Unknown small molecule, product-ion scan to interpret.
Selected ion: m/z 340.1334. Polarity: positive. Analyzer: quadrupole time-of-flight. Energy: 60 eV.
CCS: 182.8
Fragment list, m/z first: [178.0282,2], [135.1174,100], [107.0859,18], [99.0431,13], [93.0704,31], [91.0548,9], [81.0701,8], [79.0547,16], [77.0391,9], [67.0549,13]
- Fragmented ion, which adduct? [M+H]+
- How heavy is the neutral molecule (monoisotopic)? 339.1253
- Neutral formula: C15H21N3O4S
- Name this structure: N-[3-(methanesulfonylmethyl)-1,2,4-oxadiazol-5-yl]adamantane-2-carboxamide
- Any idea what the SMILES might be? C1C2CC3CC1C(C(=O)Nc1nc(CS(C)(=O)=O)no1)C(C3)C2
